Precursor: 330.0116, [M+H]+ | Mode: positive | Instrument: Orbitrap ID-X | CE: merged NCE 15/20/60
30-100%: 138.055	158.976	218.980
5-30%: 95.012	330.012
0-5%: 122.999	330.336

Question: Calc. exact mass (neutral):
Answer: 329.0044
Question: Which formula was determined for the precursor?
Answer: C14H14Cl2NO2S+
Question: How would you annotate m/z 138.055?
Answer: C7H8NO2+
Question: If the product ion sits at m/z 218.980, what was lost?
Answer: C5H5NO2
Question: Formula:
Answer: C14H13Cl2NO2S
Question: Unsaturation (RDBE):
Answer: 8
Question: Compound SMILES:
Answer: O=C(NCCSCc1c(Cl)cccc1Cl)c1ccco1
Question: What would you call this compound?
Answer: N-{2-[(2,6-dichlorobenzyl)sulfanyl]ethyl}-2-furamide
